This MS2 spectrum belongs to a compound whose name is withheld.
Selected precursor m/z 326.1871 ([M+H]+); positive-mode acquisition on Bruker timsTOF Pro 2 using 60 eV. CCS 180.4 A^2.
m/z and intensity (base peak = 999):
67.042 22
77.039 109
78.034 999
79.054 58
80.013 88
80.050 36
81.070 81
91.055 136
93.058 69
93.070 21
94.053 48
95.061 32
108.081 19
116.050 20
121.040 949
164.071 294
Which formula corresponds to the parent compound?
C19H23N3O2
Best-matching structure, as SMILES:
O=C(c1noc2c1CCCCC2)N(c1ccccn1)C1CCCC1
What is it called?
N-cyclopentyl-N-(pyridin-2-yl)-4H,5H,6H,7H,8H-cyclohepta[d][1,2]oxazole-3-carboxamide
